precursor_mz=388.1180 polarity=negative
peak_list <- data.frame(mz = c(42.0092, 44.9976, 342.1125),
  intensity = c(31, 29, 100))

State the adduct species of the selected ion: [M+HCOO]-
Formula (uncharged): C17H18ClN5O
Observed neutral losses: CH2O2 (formic acid from the adduct) to 342.1125
Anyone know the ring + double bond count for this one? 11
Which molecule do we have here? N-[2-(benzyloxy)-5-chlorobenzyl]-N-(1-ethyl-1H-tetraazol-5-yl)amine
Structure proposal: Clc1ccc(OCc2ccccc2)c(CNc2nnnn2CC)c1
MS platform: Orbitrap ID-X
CE: stepped or merged NCE 15/20/60
